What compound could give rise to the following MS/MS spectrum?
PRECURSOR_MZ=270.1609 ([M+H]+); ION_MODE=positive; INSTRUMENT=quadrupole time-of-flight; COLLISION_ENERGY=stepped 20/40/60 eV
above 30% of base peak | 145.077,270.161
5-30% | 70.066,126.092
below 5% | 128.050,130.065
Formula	C16H19N3O
Smiles	CCC(=O)N1CCC(Nc2ccnc3ccccc23)C1
Name	1-{3-[(quinolin-4-yl)amino]pyrrolidin-1-yl}propan-1-one
